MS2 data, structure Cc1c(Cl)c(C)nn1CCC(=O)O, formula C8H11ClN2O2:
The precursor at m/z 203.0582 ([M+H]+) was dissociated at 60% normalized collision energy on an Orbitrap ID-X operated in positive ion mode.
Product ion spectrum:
55.018:100 131.037:75 73.028:10 54.034:10 143.037:8 90.010:8 62.999:4 42.034:4 102.010:3 81.057:3 80.049:3 116.026:2
